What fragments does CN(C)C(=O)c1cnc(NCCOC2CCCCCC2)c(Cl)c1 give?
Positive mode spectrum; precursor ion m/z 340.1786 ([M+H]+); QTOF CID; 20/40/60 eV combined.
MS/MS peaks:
111.995; 2.6% <C5H3ClN+> / 127.006; 2.5% <C5H4ClN2+> / 153.022; 6.1% <C7H6ClN2+> / 155.003; 3.1% <C6H4ClN2O+> / 155.038; 2.4% <C7H8ClN2+> / 156.023; 2.4% / 181.018; 3.2% <C8H6ClN2O+> / 183.033; 20.5% <C8H8ClN2O+> / 199.028; 30.2% <C8H8ClN2O2+> / 226.075; 34.7% <C10H13ClN3O+> / 244.086; 100.0% / 340.180; 19.6% <C17H27ClN3O2+>
Ion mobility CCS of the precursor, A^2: 184.3
